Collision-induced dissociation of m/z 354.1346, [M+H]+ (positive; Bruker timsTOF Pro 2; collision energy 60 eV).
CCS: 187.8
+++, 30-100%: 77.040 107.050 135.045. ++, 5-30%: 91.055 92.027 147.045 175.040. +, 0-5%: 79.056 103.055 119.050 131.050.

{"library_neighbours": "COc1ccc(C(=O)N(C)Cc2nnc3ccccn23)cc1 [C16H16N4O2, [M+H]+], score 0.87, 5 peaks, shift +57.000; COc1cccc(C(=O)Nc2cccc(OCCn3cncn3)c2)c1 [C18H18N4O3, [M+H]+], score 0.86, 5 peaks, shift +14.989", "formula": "C20H19NO5", "fragments": "135.045 C8H7O2+, 107.050 C7H7O+, 92.027 C6H4O+, 91.055 C7H7+, 77.040 C6H5+", "smiles": "CCOC(=O)c1oc2ccccc2c1CNC(=O)c1ccc(OC)cc1"}
